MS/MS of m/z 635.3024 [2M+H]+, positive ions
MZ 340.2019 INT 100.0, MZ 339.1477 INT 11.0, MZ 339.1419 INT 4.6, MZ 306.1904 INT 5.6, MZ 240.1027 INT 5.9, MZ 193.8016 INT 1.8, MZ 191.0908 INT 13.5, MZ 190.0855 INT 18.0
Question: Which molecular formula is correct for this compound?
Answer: C15H19N5O3
Question: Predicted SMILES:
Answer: CN(Cc1n[nH]c(=O)[nH]1)C(=O)c1ccc(N2CCOCC2)cc1
Question: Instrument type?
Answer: Bruker timsTOF Pro 2
Question: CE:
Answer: 40 eV
Question: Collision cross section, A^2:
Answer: 238.9
